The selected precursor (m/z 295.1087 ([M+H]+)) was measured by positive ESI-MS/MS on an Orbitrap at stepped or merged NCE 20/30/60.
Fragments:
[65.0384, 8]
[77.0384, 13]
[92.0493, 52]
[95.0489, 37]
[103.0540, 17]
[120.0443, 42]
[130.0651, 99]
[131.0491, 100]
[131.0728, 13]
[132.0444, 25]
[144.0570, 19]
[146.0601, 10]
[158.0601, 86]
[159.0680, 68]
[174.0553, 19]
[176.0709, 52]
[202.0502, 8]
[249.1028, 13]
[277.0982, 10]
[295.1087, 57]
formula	C17H14N2O3
class	Benzopyrans / 1-benzopyrans
groups	amide; benzene ring
name	PHCCC
smiles	c1ccc(NC(=O)C23CC2C(=NO)c2ccccc2O3)cc1
